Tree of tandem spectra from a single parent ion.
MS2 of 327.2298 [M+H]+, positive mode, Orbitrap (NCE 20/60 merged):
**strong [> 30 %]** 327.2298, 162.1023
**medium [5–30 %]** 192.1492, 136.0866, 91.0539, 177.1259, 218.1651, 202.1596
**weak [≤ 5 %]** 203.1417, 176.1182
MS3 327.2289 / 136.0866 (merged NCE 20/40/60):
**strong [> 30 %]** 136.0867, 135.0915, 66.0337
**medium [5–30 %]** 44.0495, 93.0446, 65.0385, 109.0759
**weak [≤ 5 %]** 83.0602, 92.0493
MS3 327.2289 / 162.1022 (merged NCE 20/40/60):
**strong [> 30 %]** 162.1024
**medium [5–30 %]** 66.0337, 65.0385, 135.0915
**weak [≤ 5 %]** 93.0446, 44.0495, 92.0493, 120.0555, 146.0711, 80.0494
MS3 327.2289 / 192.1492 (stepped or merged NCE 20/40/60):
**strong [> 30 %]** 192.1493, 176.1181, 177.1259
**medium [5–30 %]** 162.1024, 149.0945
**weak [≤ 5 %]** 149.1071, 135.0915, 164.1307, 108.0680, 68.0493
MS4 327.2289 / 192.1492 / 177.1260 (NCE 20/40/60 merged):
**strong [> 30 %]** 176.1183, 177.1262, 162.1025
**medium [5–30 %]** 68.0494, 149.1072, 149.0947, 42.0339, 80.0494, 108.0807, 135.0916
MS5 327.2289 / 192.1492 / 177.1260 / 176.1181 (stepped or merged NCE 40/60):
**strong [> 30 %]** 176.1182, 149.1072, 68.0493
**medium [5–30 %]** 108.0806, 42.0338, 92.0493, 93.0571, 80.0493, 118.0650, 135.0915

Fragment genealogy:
C18H27N6+, minus C11H17N3 gives C7H10N3+
C18H27N6+, minus C9H15N3 gives C9H12N3+
C18H27N6+, minus C7H9N3 gives C11H18N3+, minus CH3 gives C10H15N3+, minus H gives C10H14N3+
{"formula": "C18H26N6", "smiles": "Cc1nc(N2CCN(c3ncncc3C)CC2)cc(C(C)(C)C)n1"}
